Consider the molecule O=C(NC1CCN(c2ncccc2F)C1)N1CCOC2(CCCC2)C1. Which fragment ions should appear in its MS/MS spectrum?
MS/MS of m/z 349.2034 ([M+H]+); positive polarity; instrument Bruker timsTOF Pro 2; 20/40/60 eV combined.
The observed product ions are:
[81.070] 14 C6H9+; [96.025] 5 C5H3FN+; [99.080] 6 C6H11O+; [125.051] 5 C6H6FN2+; [142.123] 23 C8H16NO+; [165.083] 25 C9H10FN2+; [208.089] 100 C10H11FN3O+; [349.204] 31 C18H26FN4O2+
